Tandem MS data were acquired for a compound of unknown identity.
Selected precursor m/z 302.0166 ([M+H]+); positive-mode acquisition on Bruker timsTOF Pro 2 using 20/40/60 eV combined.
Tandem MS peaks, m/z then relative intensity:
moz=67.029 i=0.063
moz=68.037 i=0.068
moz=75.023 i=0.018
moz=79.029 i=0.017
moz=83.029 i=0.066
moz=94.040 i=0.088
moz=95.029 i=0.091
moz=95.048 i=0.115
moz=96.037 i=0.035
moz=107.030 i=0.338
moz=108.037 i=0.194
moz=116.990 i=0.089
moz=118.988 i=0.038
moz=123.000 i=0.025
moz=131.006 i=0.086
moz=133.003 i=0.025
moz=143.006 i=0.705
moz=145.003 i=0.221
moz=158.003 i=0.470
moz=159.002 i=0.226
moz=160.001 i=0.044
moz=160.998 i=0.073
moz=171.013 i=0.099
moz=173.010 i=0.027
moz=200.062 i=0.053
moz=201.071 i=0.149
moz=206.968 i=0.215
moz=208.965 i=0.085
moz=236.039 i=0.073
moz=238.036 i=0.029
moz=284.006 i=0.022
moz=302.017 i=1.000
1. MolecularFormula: C11H9ClFN3O2S
2. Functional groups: aniline nitrogen, sulfonamide, benzene ring, pyrimidine, aryl fluoride, aryl chloride
3. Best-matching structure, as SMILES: Cc1cc(S(=O)(=O)Nc2ncccn2)c(Cl)cc1F
